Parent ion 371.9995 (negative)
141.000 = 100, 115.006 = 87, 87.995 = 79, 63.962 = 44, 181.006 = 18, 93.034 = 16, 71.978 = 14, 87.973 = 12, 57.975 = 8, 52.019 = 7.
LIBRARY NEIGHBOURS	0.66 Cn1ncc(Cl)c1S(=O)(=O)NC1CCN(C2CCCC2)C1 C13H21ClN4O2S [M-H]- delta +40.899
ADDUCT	[M-H]-
NEUTRAL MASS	373.0070
CANDIDATE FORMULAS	C12H12ClN5O3S2 (-0.6 ppm), C15H2F3N5O4 (+2.4 ppm), C10H16NO8PS2 (+3.4 ppm); 80 CHNOPSFCl formulas within 5 ppm
FORMULA	C12H12ClN5O3S2
SMILES	Cn1ncc(Cl)c1C(=O)NC(=S)NNS(=O)(=O)c1ccccc1
NAME	4-chloro-1-methyl-N-{[2-(phenylsulfonyl)hydrazino]carbothioyl}-1H-pyrazole-5-carboxamide
INSTRUMENT	Orbitrap ID-X
COLLISION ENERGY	NCE 60%
